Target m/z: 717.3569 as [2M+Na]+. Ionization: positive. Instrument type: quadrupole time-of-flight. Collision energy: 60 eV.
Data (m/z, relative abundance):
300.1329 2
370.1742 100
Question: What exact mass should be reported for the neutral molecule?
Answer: 347.1845
Question: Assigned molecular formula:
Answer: C18H25N3O4
Question: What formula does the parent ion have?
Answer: C36H50N6NaO8+
Question: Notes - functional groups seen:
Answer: amide; lactam; tertiary amine; benzene ring; morpholine
Question: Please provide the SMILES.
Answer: CN1C(=O)C(C)(C)COc2ccc(NC(=O)CN3CCOCC3)cc21
Question: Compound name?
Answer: 2-(morpholin-4-yl)-N-(3,3,5-trimethyl-4-oxo-2,3,4,5-tetrahydro-1,5-benzoxazepin-7-yl)acetamide
